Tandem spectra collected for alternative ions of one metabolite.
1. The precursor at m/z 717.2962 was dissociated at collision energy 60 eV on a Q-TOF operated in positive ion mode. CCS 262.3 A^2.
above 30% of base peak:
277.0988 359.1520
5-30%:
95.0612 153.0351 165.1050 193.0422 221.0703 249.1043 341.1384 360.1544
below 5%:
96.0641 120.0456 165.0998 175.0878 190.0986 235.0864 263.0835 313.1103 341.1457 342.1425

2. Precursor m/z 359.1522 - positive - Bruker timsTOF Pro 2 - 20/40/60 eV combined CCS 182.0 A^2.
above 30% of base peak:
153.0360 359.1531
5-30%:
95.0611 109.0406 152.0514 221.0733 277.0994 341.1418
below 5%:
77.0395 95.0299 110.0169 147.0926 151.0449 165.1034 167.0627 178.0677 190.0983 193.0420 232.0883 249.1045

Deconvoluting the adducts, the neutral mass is 358.1445 from 717.2962 as [2M+H]+, 358.1449 from 359.1522 as [M+H]+.
formula	C18H19FN4O3
fragments	from the [M+H]+ precursor, 341.1418 C18H18FN4O2+; 277.0994 C14H14FN2O3+; 249.1045 C13H14FN2O2+; 221.0733 C11H10FN2O2+
smiles	COc1ccc(-c2nnc(C3CCCOC3c3cnn(C)c3)o2)c(F)c1
name	2-(2-fluoro-4-methoxyphenyl)-5-[(2R,3R)-2-(1-methyl-1H-pyrazol-4-yl)oxan-3-yl]-1,3,4-oxadiazole
